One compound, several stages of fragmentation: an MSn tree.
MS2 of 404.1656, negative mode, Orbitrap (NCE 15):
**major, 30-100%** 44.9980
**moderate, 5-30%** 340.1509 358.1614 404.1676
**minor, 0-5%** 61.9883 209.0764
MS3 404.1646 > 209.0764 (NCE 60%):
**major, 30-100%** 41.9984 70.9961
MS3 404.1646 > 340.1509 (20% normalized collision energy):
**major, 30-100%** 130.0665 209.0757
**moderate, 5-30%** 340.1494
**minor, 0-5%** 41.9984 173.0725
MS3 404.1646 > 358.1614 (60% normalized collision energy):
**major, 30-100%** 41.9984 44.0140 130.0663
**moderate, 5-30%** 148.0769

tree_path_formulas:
C20H26N3O4S- -(C10H13NO3)-> C10H13N2OS-
C20H26N3O4S- -(CH4O3)-> C19H22N3OS-
C20H26N3O4S- -(CH2O2)-> C19H24N3O2S-
Q: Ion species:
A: [M+HCOO]-
Q: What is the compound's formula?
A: C19H25N3O2S
Q: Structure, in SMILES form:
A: CC(C)(C)c1nc(CCNC(=O)NC2c3ccccc3CC2O)cs1
